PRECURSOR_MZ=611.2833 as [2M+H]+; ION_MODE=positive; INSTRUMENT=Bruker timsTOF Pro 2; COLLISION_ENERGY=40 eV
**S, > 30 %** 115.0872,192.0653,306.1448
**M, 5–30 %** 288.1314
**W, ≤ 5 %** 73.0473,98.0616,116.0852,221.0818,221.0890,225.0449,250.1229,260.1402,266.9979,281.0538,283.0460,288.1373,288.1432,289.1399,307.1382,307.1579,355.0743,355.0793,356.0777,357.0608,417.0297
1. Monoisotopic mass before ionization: 305.1376
2. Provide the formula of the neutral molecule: C15H19N3O4
3. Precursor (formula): C30H39N6O8+
4. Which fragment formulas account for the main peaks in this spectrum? 306.1448 C15H20N3O4+, 192.0653 C10H10NO3+, 115.0872 C5H11N2O+
5. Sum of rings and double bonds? 8
6. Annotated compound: 2-hydroxy-N-(2-oxopiperidin-3-yl)-5-propanamidobenzamide
7. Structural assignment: CCC(=O)Nc1ccc(O)c(C(=O)NC2CCCNC2=O)c1
